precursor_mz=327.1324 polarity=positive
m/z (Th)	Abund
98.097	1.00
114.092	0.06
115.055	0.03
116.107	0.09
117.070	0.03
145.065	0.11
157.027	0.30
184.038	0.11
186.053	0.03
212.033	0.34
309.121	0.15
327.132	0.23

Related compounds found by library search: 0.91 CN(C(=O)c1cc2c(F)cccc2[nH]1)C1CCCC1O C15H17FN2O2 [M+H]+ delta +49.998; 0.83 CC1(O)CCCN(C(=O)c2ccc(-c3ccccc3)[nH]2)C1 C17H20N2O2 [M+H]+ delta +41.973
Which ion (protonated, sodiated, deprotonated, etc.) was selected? [M+H]+
Molecule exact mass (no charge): 326.1242
Which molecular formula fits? C16H17F3N2O2
Identify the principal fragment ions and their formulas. 309.121 C16H16F3N2O+; 212.033 C10H5F3NO+; 186.053 C9H7F3N+; 184.038 C9H5F3N+; 116.107 C6H14NO+; 114.092 C6H12NO+; 98.097 C6H12N+
Molecular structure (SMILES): C1(N(C)C(=O)c2cc3ccc(C(F)(F)F)cc3[nH]2)CCCC1O
Instrument: Bruker timsTOF Pro 2
Which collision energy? 20/40/60 eV combined
CCS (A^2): 175.2
